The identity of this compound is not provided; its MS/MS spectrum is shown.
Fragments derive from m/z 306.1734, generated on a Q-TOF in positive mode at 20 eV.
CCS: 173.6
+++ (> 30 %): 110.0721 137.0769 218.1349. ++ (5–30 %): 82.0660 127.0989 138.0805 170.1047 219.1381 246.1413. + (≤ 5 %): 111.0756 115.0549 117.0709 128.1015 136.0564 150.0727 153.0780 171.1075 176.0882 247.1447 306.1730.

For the [M+H]+ case the neutral comes to 306.1734 - 1.0073 = 305.1661 Da.
10 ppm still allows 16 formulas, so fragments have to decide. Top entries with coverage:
C12H21F2N5O2 -0.7 ppm, 88%
C13H25FN3O2P -2.4 ppm, 73%
C15H20FN5O +3.1 ppm, 96%
C12H24FN5OS -8.0 ppm, 64%
The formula C15H20FN5O best accounts for the observed fragments, at +3.1 ppm and RDBE 8.
Key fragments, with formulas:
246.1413 C14H17FN3+, loss of CH4N2O
170.1047 C6H12N5O+, loss of C9H9F
153.0780 C6H9N4O+, loss of C9H12FN
137.0769 C9H10F+, loss of C6H11N5O
127.0989 C5H11N4+, loss of C10H10FNO
Thus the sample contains (2-{1-[(1R)-1-(4-fluoro-2-methylphenyl)ethyl]-1H-1,2,3-triazol-4-yl}propan-2-yl)urea (C15H20FN5O), drawn as O=C(N)NC(C)(C)c1cn(C(C)c2ccc(F)cc2C)nn1.
